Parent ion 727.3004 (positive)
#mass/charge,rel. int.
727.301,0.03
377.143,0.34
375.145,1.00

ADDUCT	[2M+Na]+
FORMULA	C18H25ClN2O3
INSTRUMENT	Bruker timsTOF Pro 2
COLLISION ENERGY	20 eV
CCS	255.8
